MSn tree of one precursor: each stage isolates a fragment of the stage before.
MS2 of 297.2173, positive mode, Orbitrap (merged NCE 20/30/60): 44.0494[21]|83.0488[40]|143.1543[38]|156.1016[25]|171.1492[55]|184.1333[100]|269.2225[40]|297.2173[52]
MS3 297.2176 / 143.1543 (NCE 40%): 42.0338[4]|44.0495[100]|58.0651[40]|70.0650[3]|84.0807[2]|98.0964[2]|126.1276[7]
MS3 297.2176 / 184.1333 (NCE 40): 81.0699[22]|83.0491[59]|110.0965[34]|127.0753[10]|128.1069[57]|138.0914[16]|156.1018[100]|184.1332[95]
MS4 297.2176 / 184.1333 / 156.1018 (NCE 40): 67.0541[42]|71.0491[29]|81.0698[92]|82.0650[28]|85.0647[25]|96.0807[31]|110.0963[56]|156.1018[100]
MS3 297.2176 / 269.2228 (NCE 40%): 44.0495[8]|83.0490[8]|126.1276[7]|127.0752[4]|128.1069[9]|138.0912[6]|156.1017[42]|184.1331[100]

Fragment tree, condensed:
C16H29N2O3+, minus C8H10O3 gives C8H19N2+
C16H29N2O3+, minus C6H11NO gives C10H18NO2+, minus C2H4 gives C8H14NO2+
C16H29N2O3+, minus CO gives C15H29N2O2+
The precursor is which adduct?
[M+H]+
Which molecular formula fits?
C16H28N2O3
SMILES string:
CC(C)CC1C(=O)NCCCN1C(=O)CCC1CCOC1
